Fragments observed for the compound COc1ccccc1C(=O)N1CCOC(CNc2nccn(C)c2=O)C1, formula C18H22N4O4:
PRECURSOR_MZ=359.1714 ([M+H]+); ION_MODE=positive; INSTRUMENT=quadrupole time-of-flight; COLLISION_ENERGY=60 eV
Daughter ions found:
77.040 40
79.055 4
92.027 13
105.035 4
120.022 5
135.045 100
138.067 3
164.083 3
Collision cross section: 183.0
